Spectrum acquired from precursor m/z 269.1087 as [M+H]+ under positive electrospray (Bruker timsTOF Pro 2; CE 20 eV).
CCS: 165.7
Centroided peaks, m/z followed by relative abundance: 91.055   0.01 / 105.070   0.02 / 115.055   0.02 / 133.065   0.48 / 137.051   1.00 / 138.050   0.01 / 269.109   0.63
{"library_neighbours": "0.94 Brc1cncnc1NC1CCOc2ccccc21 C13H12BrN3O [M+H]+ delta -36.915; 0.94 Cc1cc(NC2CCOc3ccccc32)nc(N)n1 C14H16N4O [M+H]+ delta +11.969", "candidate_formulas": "C16H13FN2O (+0.9 ppm), C18H17Cl (-1.7 ppm), C11H22ClO3P (+7.1 ppm); 24 CHNOPSFCl formulas within 10 ppm", "formula": "C16H13FN2O", "fragments": "137.051 C7H6FN2+, 133.065 C9H9O+", "groups": "alcohol, aniline nitrogen, nitrile, benzene ring, aryl fluoride", "smiles": "N#Cc1ccc(NC2c3ccccc3CC2O)c(F)c1"}
